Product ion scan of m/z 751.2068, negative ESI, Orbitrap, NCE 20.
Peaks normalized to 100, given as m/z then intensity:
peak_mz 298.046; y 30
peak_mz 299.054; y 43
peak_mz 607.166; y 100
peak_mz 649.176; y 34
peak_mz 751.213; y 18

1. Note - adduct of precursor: [M-H]-
2. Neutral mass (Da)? 752.2164
3. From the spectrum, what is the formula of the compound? C34H40O19
4. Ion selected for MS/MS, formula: C34H39O19-
5. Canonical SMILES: COc1cc(O)c2c(=O)c(OC3OC(COC(=O)CC(C)(O)CC(=O)O)C(OC4OC(C)C(O)C(O)C4O)C(O)C3O)c(-c3ccc(O)cc3)oc2c1
